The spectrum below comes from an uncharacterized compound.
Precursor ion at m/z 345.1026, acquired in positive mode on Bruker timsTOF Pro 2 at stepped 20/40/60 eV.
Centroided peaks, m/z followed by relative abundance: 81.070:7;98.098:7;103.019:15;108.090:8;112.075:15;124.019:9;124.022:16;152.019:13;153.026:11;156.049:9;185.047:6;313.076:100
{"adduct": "[M+H]+", "neutral_losses": "CH4O (methanol) to 313.076", "formula": "C16H16N4O3S", "rdbe": "11", "smiles": "c1(C)nc(C(C)OC)sc1-c1nc(-c2ccc(C(N)=O)cc2)no1", "name": "4-{5-[2-(1-methoxyethyl)-4-methyl-1,3-thiazol-5-yl]-1,2,4-oxadiazol-3-yl}benzamide"}
